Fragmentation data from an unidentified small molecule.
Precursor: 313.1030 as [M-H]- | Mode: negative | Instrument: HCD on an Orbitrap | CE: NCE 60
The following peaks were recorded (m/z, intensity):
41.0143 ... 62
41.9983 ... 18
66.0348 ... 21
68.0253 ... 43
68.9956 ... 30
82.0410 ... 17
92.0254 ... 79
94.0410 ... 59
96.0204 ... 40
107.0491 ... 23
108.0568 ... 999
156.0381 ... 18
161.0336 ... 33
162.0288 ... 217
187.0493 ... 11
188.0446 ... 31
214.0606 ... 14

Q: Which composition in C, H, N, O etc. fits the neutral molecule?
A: C12H13F3N6O
Q: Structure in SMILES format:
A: FC(F)(F)c1ccnc(NCC2CCC(c3ncn[nH]3)O2)n1
